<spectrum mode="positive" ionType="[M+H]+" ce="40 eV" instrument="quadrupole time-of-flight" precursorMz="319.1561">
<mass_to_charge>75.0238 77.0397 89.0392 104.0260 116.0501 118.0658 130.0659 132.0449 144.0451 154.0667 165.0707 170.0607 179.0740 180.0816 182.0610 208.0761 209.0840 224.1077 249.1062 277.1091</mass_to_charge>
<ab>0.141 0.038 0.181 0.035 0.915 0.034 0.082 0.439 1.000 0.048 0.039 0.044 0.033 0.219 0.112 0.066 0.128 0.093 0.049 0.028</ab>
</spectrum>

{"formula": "C19H18N4O", "fragments": "224.1077 C15H14NO+, 209.0840 C12H9N4+, 180.0816 C13H10N+, 144.0451 C9H6NO+, 132.0449 C8H6NO+, 116.0501 C8H6N+, 89.0392 C7H5+, 75.0238 C6H3+", "diagnostic_ions": "77.0397 = phenyl", "smiles": "CC1CCc2ccccc2N1C(=O)c1cccc(-n2ccnn2)c1"}
